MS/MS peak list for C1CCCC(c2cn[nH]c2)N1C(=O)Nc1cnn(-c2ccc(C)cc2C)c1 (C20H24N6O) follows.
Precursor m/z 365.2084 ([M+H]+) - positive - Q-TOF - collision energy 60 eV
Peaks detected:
```text
81.0457 25 C4H5N2+
132.0812 27
144.0738 100
159.0921 38 C10H11N2+
172.0638 31
199.0746 56 C9H7N6+
214.0979 32 C12H12N3O+
```
